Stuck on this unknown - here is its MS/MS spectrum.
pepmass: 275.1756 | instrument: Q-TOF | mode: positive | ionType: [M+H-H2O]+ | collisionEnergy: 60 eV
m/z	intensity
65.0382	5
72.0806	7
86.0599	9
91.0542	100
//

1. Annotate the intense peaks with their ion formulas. 91.0542 C7H7+, 86.0599 C4H8NO+, 72.0806 C4H10N+, 65.0382 C5H5+
2. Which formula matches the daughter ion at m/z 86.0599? C4H8NO+
3. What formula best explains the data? C16H24N2O3
4. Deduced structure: C(CCC)(NC(=O)Cc1ccccc1)C(=O)NCC(C)O
